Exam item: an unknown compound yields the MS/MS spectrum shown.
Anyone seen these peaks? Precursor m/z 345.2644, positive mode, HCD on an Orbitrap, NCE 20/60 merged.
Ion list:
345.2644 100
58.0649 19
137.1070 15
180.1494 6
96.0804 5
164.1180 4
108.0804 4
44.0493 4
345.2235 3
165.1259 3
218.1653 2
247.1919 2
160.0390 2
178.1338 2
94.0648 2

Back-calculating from [M+H]+, 345.2644 - 1.0073 yields a neutral mass of 344.2571 Da.
Within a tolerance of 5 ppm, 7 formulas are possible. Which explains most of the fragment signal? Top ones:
C10H30F2N10O -0.3 ppm, 37%
C20H32N4O -1.4 ppm, 97%
C13H29FN10 +3.1 ppm, 93%
C17H33FN4O2 -4.7 ppm, 85%
C20H32N4O accounts for the largest share of fragment intensity and is selected (-1.4 ppm, RDBE 7).
Which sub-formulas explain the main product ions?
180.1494 C10H18N3+, loss of C10H15NO
164.1180 C9H14N3+, loss of C11H19NO
137.1070 C8H13N2+, loss of C12H20N2O
108.0804 C7H10N+, loss of C13H23N3O
96.0804 C6H10N+, loss of C14H23N3O
58.0649 C3H8N+, loss of C17H25N3O
44.0493 C2H6N+, loss of C18H27N3O
Substructure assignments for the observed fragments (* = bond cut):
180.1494 *CN(C*)c1ccc(C(C)(C)C)nn1
137.1070 *c1ccc(C(C)(C)C)nn1
Confirmed: CC(C)(C)c1ccc(N2CC3CN(CC4CCCOC4)CC3C2)nn1 (C20H32N4O).
